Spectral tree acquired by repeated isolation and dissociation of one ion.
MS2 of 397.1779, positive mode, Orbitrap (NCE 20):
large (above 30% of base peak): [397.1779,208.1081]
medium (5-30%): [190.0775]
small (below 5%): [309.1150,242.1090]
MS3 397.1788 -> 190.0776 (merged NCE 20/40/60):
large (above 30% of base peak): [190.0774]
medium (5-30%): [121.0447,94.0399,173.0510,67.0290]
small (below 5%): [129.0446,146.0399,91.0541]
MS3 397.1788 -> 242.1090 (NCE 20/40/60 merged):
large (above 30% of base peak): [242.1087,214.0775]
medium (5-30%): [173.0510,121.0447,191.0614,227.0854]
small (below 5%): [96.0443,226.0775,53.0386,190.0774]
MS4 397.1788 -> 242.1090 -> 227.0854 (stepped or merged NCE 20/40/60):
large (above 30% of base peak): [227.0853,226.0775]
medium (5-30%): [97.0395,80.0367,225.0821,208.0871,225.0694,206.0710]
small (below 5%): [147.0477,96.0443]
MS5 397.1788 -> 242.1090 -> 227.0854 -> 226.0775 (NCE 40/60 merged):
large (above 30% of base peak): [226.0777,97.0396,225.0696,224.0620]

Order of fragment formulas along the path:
C20H22FN6O2+ -(C10H13N3O2)-> C10H9FN3+
C20H22FN6O2+ -(C6H9N3O2)-> C14H13FN3+ -(CH3)-> C13H10FN3+ -(H)-> C13H9FN3+
adduct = [M+H]+
formula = C20H21FN6O2
smiles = Cn1c(N2CCC(Nc3nccc(-c4ccccc4F)n3)C2)cc(=O)n(C)c1=O
